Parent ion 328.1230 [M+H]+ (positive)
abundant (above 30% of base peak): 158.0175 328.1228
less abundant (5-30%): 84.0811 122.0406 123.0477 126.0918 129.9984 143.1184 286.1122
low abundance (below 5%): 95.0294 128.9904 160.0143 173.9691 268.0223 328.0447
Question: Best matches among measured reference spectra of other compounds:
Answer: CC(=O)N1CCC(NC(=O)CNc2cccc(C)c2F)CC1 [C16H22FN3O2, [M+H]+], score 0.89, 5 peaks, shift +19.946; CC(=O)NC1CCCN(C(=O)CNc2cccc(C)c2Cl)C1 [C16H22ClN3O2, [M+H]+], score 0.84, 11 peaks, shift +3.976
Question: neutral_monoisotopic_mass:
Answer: 327.1150
Question: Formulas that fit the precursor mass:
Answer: C16H23ClNO2P (+0.7 ppm), C10H16F3N5O4 (+0.9 ppm), C8H18F5N5OS (+1.5 ppm), C15H19ClFN3O2 (+2.3 ppm), C11H17F4N5S (+5.0 ppm); 48 CHNOPSFCl formulas within 10 ppm
Question: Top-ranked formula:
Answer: C15H19ClFN3O2
Question: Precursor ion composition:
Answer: C15H20ClFN3O2+
Question: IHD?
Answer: 7
Question: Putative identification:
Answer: N-(1-acetylpiperidin-4-yl)-2-[(4-chloro-3-fluorophenyl)amino]acetamide
Question: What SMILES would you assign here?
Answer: CC(=O)N1CCC(NC(=O)CNc2ccc(Cl)c(F)c2)CC1
Question: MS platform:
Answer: Bruker timsTOF Pro 2
Question: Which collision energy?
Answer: 20/40/60 eV combined
Question: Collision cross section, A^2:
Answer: 172.7
